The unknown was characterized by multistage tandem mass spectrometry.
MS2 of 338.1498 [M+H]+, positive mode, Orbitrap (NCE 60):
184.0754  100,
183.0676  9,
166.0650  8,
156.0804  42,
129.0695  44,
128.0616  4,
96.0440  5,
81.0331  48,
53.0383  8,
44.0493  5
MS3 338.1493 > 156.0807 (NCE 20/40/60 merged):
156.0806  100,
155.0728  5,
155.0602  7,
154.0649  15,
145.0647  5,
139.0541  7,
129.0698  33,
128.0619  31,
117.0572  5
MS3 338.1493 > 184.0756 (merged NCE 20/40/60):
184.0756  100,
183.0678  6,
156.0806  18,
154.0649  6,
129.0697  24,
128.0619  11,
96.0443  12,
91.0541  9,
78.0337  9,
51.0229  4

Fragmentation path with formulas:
C19H20N3O3+ -(C8H10N2O3)-> C11H10N+
C19H20N3O3+ -(C7H10N2O2)-> C12H10NO+
Empirical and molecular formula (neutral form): C19H19N3O3
Identified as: 3-[(FURAN-2-YL)METHYL]-1-METHYL-1-[(2-PHENOXYPYRIDIN-3-YL)METHYL]UREA
Proposed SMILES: CN(Cc1cccnc1Oc1ccccc1)C(=O)NCc1ccco1
